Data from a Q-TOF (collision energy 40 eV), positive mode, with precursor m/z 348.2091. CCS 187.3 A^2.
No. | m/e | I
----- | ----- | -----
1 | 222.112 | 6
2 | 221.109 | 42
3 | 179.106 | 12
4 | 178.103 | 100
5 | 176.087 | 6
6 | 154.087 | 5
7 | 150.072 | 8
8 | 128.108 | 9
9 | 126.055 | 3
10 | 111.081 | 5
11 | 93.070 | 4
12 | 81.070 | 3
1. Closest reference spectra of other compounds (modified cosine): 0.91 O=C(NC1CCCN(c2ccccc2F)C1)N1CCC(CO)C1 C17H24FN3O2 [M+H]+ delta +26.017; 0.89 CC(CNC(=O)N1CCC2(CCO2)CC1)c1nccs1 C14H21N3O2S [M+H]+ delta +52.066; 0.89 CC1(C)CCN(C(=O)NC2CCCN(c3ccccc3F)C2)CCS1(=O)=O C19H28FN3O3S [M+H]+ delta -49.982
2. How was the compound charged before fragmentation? [M+H]+
3. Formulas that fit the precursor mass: C21H30ClNO (+0.7 ppm), C19H26FN3O2 (+2.6 ppm), C14H24F3N7 (-7.8 ppm); 28 CHNOPSFCl formulas within 10 ppm
4. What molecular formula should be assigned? C19H26FN3O2
5. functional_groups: aniline nitrogen, urea, benzene ring, piperidine, pyrrolidine, aryl fluoride
6. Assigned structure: O=C(NC1CCCN(c2cccc(F)c2)C1)N1CCC2(CCOC2)C1
